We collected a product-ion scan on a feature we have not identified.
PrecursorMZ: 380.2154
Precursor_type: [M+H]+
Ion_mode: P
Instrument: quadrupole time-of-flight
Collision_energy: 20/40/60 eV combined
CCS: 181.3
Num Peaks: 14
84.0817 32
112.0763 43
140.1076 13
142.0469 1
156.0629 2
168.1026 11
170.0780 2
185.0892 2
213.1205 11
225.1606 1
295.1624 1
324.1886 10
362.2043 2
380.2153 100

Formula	C20H27F2N3O2
Smiles	CCC(=O)N1CCCC(C(=O)N2CCCN(c3ccc(F)c(F)c3)CC2)C1
